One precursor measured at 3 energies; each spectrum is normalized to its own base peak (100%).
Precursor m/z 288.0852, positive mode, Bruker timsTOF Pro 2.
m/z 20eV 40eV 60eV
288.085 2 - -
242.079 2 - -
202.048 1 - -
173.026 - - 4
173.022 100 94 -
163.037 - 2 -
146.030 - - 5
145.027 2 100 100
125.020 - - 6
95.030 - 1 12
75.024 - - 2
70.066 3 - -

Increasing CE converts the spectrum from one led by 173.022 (C8H4F3O+) to one led by 145.027 (C7H4F3+).
{"adduct": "[M+H]+", "formula": "C13H12F3NO3", "name": "2-[N-(prop-2-en-1-yl)-1-[3-(trifluoromethyl)phenyl]formamido]acetic acid", "smiles": "C=CCN(CC(=O)O)C(=O)c1cccc(C(F)(F)F)c1"}
